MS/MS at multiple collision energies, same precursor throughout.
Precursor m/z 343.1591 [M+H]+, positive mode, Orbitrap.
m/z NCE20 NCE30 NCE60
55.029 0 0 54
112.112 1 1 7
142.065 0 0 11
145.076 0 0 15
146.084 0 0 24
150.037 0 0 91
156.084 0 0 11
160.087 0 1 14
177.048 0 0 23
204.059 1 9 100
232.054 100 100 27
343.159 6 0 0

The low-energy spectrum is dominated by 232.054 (C11H10N3OS+), the high-energy spectrum by 204.059 (C10H10N3S+).
1. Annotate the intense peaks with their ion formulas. 232.054 C11H10N3OS+; 204.059 C10H10N3S+; 160.087 C9H10N3+; 156.084 C8H14NS+; 150.037 C8H8NS+
2. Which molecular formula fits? C18H22N4OS
3. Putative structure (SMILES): Cc1ccc(-n2cnnc2SCC(=O)N2CCC(C3CC3)C2)cc1
